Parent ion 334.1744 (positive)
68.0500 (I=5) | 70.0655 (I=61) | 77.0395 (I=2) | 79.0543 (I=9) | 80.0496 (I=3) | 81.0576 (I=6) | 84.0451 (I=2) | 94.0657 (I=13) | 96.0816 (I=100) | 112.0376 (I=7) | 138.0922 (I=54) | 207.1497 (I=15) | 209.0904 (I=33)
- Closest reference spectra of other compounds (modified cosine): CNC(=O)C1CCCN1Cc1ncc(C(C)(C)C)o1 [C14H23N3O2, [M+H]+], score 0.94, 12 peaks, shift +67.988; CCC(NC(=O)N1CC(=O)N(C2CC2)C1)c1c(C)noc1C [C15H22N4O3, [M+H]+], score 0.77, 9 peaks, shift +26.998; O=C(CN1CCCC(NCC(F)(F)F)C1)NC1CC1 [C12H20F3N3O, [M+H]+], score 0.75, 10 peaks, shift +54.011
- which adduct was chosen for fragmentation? [M+H]+
- Monoisotopic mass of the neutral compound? 333.1664
- Which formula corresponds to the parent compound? C15H22F3N3O2
- Which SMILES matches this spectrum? CC(C)(C)c1cnc(CN2CCCC2C(=O)NCC(F)(F)F)o1
- Instrument: Bruker timsTOF Pro 2
- CE: 40 eV
- Collision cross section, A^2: 179.4
